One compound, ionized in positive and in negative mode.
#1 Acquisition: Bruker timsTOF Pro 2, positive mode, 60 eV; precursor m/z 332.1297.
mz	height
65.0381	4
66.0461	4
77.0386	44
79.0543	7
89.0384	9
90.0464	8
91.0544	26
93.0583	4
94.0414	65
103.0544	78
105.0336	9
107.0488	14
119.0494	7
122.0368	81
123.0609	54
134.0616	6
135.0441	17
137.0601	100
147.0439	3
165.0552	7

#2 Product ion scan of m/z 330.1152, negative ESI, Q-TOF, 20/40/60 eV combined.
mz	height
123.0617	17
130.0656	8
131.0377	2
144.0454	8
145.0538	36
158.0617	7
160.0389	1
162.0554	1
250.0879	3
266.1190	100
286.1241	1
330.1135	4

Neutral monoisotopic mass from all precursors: 331.1224 from 332.1297 as [M+H]+; 331.1225 from 330.1152 as [M-H]-.
What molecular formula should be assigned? C18H18FNO4
Major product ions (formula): from the [M+H]+ precursor, 137.0601 C8H9O2+, 123.0609 C8H8F+, 103.0544 C8H7+, 94.0414 C6H6O+, 77.0386 C6H5+
Inferred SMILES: c1(C(=O)O)ccc(CNC(=O)C(C)c2ccccc2F)cc1OC
Compound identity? 4-{[2-(2-fluorophenyl)propanamido]methyl}-2-methoxybenzoic acid
